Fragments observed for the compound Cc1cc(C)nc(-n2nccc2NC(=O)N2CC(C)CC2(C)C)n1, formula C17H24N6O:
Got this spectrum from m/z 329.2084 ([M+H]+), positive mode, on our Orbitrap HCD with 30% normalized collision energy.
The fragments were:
Mass  abundance  label
216.0883  100  C10H10N5O+
190.1088  52  C9H12N5+
140.1070  82  C8H14NO+
114.1276  23  C7H16N+
98.0963  31  C6H12N+
97.1011  41  C7H13+
83.0490  5  C5H7O+
55.0541  10  C4H7+
